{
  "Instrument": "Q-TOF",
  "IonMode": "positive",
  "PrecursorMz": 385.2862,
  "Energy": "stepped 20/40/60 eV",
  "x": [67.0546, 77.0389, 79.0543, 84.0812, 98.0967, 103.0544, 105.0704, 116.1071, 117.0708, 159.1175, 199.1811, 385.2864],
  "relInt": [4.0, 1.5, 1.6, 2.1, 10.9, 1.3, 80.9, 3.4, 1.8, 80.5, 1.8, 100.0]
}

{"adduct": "[M+H]+", "precursor_ion": "C24H37N2O2+", "diagnostic_ions": "84.0812 = tetrahydropyridinium (piperidine type)", "formula": "C24H36N2O2", "groups": "amide; tertiary amine; benzene ring; piperidine; pyrrolidine", "smiles": "Cc1ccccc1C1(C(=O)N2CCC(OCCN3CCCC3)CC2)CCCC1"}
